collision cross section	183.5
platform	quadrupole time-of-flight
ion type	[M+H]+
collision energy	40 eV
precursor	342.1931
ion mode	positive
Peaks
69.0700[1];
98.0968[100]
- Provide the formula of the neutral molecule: C18H23N5O2
- Suggested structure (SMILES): n1ccccc1-c1nnc(C2(C)CN(C(=O)CN3CCC(C)C3)C2)o1
- Which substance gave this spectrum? 1-{3-methyl-3-[5-(pyridin-2-yl)-1,3,4-oxadiazol-2-yl]azetidin-1-yl}-2-(3-methylpyrrolidin-1-yl)ethan-1-one
